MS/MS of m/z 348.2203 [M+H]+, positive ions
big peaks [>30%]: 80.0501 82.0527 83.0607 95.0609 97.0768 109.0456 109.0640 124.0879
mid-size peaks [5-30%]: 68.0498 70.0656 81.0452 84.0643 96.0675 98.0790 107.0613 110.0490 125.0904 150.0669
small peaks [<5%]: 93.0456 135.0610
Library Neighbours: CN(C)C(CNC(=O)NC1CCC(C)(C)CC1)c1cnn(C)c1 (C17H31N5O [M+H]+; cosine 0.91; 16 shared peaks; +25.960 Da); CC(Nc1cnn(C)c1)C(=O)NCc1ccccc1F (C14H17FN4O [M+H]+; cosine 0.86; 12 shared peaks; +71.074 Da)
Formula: C18H26FN5O
Fragments: 109.0456 C7H6F+, 97.0768 C5H9N2+, 83.0607 C4H7N2+
Diagnostic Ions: 109.0456 = fluorobenzyl
Smiles: CN(C)C(CNC(=O)NCCCc1cccc(F)c1)c1cnn(C)c1
Name: 3-[2-(dimethylamino)-2-(1-methyl-1H-pyrazol-4-yl)ethyl]-1-[3-(3-fluorophenyl)propyl]urea
Instrument: Bruker timsTOF Pro 2
Collision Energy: 60 eV
Ccs: 182.3
